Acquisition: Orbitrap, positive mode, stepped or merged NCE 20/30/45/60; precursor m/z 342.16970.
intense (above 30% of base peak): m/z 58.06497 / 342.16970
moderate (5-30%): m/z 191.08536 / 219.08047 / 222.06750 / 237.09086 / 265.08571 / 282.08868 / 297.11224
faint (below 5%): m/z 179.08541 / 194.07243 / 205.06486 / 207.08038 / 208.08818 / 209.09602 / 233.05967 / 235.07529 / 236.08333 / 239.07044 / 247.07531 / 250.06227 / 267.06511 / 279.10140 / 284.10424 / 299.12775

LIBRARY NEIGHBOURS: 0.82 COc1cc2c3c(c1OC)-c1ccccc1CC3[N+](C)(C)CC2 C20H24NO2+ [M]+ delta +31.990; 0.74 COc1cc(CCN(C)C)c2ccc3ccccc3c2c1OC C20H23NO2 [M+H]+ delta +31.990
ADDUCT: [M]+
FORMULA: C20H24NO4+
FRAGMENTS: 297.11224 C18H17O4+, 282.08868 C17H14O4+, 265.08571 C17H13O3+, 237.09086 C16H13O2+, 222.06750 C15H10O2+, 219.08047 C16H11O+, 207.08038 C15H11O+, 58.06497 C3H8N+
CLASS: Alkaloids and derivatives / Aporphines
NAME: Magnoflorine
SMILES: COc1ccc2c(c1O)-c1c(O)c(OC)cc3c1C(C2)[N+](C)(C)CC3
REPORTED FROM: Thalictrum minus, Phellodendron amurense, Zanthoxylum nitidum and others
